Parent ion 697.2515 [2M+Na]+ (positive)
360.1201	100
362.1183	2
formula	C15H20ClN5O2
instrument	Bruker timsTOF Pro 2
collision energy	20 eV
ccs	251.8
